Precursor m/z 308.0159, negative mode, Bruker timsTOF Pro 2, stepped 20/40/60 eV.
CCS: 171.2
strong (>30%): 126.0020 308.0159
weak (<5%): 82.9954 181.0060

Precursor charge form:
[M-H]-
Possible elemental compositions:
C13H4FN7S (-0.4 ppm), C7H11F4N3O2S2 (+1.0 ppm), C14H12ClNO3S (+1.7 ppm), C10H2F3N7O2 (+3.1 ppm), C8H10F2N5O2PS (-9.4 ppm); 75 CHNOPSFCl formulas within 10 ppm
Best-fit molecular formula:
C14H12ClNO3S
Can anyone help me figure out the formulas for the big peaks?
181.0060 C9H6ClO2-, 126.0020 C5H4NOS-, 82.9954 C4H3S-
Which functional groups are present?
carboxylic acid; amide; benzene ring; thiophene; aryl chloride
Propose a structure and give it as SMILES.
O=C(O)CC(NC(=O)c1ccsc1)c1ccccc1Cl
Name:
3-(2-chlorophenyl)-3-[(thiophen-3-yl)formamido]propanoic acid
